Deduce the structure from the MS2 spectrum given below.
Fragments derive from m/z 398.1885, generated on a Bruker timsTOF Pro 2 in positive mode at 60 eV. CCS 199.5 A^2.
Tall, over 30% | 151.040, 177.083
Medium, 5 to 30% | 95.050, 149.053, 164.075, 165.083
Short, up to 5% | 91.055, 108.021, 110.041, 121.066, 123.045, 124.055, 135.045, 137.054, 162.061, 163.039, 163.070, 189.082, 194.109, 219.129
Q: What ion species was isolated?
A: [M+H]+
Q: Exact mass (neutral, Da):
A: 397.1802
Q: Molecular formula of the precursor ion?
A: C22H25FN3O3+
Q: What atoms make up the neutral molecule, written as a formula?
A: C22H24FN3O3
Q: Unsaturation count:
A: 12
Q: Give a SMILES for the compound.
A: COc1ccc(C(=O)NCCc2nc3c(F)cccc3n2C)c(OCC2CC2)c1
Q: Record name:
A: 2-(cyclopropylmethoxy)-N-[2-(4-fluoro-1-methyl-1H-1,3-benzodiazol-2-yl)ethyl]-4-methoxybenzamide
